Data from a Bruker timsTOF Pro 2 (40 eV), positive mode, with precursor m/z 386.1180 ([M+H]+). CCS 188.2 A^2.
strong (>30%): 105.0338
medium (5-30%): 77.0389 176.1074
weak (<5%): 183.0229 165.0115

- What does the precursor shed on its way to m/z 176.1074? C8H6N2O3S
- Peaks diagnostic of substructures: 105.0338 = benzoyl, 77.0389 = phenyl
- Predicted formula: C19H19N3O4S
- What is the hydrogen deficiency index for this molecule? 12
- Notes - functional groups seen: ester, amide, benzene ring, thiazole, pyrimidine
- Elucidated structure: s1ccn2c(=O)cc(COC(=O)C(NC(=O)c3ccccc3)C(C)C)nc12
- Name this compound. {5-oxo-5H-[1,3]thiazolo[3,2-a]pyrimidin-7-yl}methyl 3-methyl-2-(phenylformamido)butanoate
